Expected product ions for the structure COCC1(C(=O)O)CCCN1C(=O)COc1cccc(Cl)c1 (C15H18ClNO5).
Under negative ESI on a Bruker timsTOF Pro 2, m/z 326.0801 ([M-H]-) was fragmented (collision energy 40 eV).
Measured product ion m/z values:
mass|Int.|assignment
80.050|4|C5H6N-
82.066|6|C5H8N-
126.996|100|C6H4ClO-
166.991|14|C8H4ClO2-
Ion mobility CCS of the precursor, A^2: 175.9
